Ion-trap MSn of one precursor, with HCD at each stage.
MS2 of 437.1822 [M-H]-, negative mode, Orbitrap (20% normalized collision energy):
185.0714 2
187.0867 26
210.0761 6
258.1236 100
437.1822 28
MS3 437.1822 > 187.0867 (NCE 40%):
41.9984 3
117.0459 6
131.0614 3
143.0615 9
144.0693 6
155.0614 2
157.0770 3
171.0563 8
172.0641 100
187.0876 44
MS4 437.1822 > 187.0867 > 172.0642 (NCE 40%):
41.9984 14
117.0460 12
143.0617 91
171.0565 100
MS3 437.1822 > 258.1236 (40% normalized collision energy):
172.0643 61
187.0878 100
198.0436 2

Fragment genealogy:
C23H25N4O5- -(C12H14N2O4)-> C11H11N2O- -(CH3)-> C10H8N2O-
C23H25N4O5- -(C9H9NO3)-> C14H16N3O2-
Formula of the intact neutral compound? C23H26N4O5. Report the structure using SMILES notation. c1(=O)c(CCC(=O)NCC)nc2ccccc2n1CC(=O)Nc1cc(OC)cc(OC)c1. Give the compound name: 3-(4-{[(3,5-DIMETHOXYPHENYL)CARBAMOYL]METHYL}-3-OXO-3,4-DIHYDROQUINOXALIN-2-YL)-N-ETHYLPROPANAMIDE.
